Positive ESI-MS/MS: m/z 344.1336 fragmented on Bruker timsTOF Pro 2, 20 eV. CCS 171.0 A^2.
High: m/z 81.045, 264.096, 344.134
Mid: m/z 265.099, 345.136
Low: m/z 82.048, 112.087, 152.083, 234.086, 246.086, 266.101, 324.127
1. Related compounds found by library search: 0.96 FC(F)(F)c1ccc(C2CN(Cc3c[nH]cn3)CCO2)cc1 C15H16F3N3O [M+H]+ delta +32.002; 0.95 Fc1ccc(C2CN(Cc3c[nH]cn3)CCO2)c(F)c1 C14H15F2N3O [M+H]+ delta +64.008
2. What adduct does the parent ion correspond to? [M+H]+
3. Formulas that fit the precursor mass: C14H16F3N5O2 (+2.1 ppm), C14H24F3NOS2 (+3.4 ppm), C16H25NO3S2 (-3.7 ppm), C12H24F2N3O2PS (-9.2 ppm), C14H22N3O5P (-9.9 ppm); 61 CHNOPSFCl formulas within 10 ppm
4. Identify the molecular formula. C14H16F3N5O2
5. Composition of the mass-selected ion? C14H17F3N5O2+
6. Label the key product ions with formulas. 264.096 C10H13F3N3O2+, 246.086 C10H11F3N3O+, 234.086 C9H11F3N3O+, 81.045 C4H5N2+
7. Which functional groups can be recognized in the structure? amide, imidazole, pyrazole, trifluoromethyl
8. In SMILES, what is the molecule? CN(Cc1c[nH]cn1)C(=O)Cn1nc(C(F)(F)F)c2c1CCOC2
